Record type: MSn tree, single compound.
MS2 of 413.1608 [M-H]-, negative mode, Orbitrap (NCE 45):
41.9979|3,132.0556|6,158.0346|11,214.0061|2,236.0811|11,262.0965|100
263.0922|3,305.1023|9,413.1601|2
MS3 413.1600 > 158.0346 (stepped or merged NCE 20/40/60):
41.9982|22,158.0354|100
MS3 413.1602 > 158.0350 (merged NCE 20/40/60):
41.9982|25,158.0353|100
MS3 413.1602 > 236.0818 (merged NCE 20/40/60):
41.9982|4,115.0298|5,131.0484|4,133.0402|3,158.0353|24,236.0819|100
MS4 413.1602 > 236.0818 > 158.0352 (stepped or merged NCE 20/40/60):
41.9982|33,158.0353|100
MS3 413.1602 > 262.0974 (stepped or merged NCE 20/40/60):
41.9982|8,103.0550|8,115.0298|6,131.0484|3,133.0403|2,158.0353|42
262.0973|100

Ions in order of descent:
C24H21N4O3- -(C16H17NO2)-> C8H4N3O-
C24H21N4O3- -(C10H11NO2)-> C14H10N3O- -(C6H6)-> C8H4N3O-
C24H21N4O3- -(C8H9NO2)-> C16H12N3O-
{"formula": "C24H22N4O3", "smiles": "CC(NC(=O)OCc1ccccc1)c1ccc(C(=O)Nc2ccnc3[nH]ccc23)cc1"}
